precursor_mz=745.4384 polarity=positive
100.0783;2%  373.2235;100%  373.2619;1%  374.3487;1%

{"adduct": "[2M+H]+", "formula": "C20H28N4O3", "groups": "amide; tertiary amine; nitrile; morpholine", "smiles": "N#Cc1c2c(n(CC3CCCO3)c1NC(=O)CN1CCOCC1)CCCC2", "instrument": "Bruker timsTOF Pro 2", "collision_energy": "40 eV", "ccs": "275.1"}
